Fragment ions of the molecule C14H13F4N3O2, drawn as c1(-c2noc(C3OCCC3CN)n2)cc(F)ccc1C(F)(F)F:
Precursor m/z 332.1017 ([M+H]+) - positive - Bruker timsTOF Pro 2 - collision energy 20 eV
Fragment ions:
> 71.0494 : 24
> 100.0760 : 71
> 128.0713 : 45
> 217.0389 : 1000
> 314.0926 : 20
> 315.0764 : 267
> 332.1022 : 689
